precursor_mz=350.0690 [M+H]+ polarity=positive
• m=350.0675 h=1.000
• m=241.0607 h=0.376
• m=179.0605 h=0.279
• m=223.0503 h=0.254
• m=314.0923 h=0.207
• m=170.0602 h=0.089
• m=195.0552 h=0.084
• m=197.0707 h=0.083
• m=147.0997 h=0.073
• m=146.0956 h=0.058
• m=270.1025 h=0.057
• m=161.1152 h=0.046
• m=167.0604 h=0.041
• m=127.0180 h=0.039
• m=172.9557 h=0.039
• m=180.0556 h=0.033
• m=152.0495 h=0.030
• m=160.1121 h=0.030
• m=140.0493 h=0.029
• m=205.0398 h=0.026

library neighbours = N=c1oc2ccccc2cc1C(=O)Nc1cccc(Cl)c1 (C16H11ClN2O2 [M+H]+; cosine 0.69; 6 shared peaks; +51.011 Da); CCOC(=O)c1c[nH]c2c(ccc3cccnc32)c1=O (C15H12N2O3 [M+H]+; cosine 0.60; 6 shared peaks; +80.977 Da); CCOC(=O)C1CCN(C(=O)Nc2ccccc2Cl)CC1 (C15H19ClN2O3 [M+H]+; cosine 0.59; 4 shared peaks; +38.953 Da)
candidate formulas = C11H13ClF5N3O2 (+0.2 ppm), C19H12ClN3O2 (-0.2 ppm), C10H13F5N3O3P (+0.7 ppm), C11H22Cl2NO5P (+1.3 ppm), C16H13ClFN3O3 (-3.5 ppm); 49 CHNOPSFCl formulas within 5 ppm
formula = C19H12ClN3O2
fragments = 314.0923 C19H12N3O2+; 223.0503 C13H7N2O2+; 179.0605 C12H7N2+
neutral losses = ClH (hydrogen chloride) to 314.0923
class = Diazanaphthalenes / Naphthyridines
name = Silmitasertib
smiles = c12cnccc1c(Nc1cccc(Cl)c1)nc1cc(C(=O)O)ccc12
instrument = Orbitrap ID-X
collision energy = stepped or merged NCE 20/60
